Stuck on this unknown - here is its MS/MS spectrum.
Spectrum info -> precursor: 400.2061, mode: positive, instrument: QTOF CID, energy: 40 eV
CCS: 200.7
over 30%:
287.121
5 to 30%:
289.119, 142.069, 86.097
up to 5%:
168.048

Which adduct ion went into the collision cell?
[M+H]+
Molecular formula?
C22H29N3O2S
Output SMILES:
CC(C)(C)c1ncsc1C(=O)NC(Cc1ccccc1)C(=O)N1CCCCC1
